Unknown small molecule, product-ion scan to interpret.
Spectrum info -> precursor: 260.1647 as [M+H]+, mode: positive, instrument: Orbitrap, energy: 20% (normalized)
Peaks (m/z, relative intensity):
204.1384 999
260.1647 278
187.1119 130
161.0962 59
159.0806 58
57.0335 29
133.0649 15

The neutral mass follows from [M+H]+ as 260.1647 - 1.0073 = 259.1574 Da.
Of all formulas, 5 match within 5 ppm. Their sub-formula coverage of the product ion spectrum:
C16H21NO2 +0.8 ppm, 100%
C6H19F2N7O2 +2.3 ppm, 10%
C13H22FNO3 -3.7 ppm, 2%
C6H19F2N7O2 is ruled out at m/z 204.1384, a fragment that C16H21NO2 explains as C13H18NO+.
Formula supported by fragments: C16H21NO2, +0.8 ppm, RDBE 7.
Interpreting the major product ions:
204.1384 C13H18NO+, loss of C3H4O
187.1119 C13H15O+, loss of C3H7NO
161.0962 C11H13O+, loss of C5H9NO
159.0806 C11H11O+, loss of C5H11NO
Substructures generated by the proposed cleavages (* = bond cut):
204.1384 *NCCC1CCc2ccc3c(c21)CCO3
187.1119 *CCC1CCc2ccc3c(c21)CCO3
161.0962 *C1CCc2ccc3c(c21)CCO3
159.0806 *C1CCc2ccc3c(c21)CCO3
The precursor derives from Ramelteon (C16H21NO2), SMILES CCC(=O)NCCC1CCc2ccc3c(c21)CCO3.
